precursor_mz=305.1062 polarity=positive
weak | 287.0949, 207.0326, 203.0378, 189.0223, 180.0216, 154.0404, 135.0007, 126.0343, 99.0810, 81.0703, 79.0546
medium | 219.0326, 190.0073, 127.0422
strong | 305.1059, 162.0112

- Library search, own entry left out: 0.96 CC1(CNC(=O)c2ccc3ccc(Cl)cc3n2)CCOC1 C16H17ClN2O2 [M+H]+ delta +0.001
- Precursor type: [M+H]+
- Possible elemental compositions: C14H16N4O2S (-1.6 ppm), C16H17ClN2O2 (+3.5 ppm), C12H15F3N4S (+6.5 ppm); 51 CHNOPSFCl formulas within 10 ppm
- What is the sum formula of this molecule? C16H17ClN2O2
- Determine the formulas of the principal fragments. 219.0326 C11H8ClN2O+; 190.0073 C10H5ClNO+; 162.0112 C9H5ClN+
- What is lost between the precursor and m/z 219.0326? C5H10O
- Structural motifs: amide, benzene ring, pyridine, aryl chloride
- Deduced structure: c1cc(C(=O)NCC2CCCOC2)nc2cc(Cl)ccc12
- Which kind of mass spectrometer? Bruker timsTOF Pro 2
- Energy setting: 20/40/60 eV combined
- Collision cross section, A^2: 172.0
